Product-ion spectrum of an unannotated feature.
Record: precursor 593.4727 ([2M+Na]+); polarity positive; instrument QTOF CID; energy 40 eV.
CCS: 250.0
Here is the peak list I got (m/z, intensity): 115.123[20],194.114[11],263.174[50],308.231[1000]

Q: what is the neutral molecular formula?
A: C15H31N3O2
Q: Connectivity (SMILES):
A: OC(C)(CNC(=O)C(C)N1C(C)CCC1C)CN(C)C
